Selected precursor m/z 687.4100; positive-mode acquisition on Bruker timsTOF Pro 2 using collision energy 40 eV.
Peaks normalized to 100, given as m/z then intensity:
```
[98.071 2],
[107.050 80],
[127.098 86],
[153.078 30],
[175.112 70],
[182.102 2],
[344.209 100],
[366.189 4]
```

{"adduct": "[2M+H]+", "neutral_mass": "343.2008", "precursor_ion": "C36H51N10O4+", "fragments": "344.209 C18H26N5O2+; 127.098 C5H11N4+; 107.050 C7H7O+", "diagnostic_ions": "107.050 = hydroxybenzyl", "formula": "C18H25N5O2", "rdbe": "9", "groups": "urea, benzene ring", "smiles": "c1nnc(CNC(=O)NCc2ccc(OC3CCCC3)cc2)n1CC"}
